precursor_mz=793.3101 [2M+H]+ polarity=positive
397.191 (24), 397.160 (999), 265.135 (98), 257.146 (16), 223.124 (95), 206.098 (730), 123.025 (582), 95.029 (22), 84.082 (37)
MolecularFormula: C19H25FN2O4S
What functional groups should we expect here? amide, sulfone, benzene ring, piperidine, aryl fluoride
Compound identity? 2-(cyclopentanesulfonyl)-N-[1-(2-fluorobenzoyl)piperidin-4-yl]acetamide
What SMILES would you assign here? C1CC(NC(=O)CS(=O)(=O)C2CCCC2)CCN1C(=O)c1ccccc1F
Instrument: Bruker timsTOF Pro 2
Energy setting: 60 eV
Collision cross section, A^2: 267.0
